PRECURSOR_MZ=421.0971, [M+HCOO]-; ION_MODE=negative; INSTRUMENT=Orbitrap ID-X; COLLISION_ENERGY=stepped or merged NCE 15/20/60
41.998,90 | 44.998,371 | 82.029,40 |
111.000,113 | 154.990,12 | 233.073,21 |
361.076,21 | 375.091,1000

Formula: C19H18ClFN2O3
Fragments: 375.091 C19H17ClFN2O3-; 82.029 C4H4NO-; 41.998 CNO-
Smiles: COc1ccc(Cl)cc1C(=O)NCC1CC(=O)N(c2ccc(F)cc2)C1
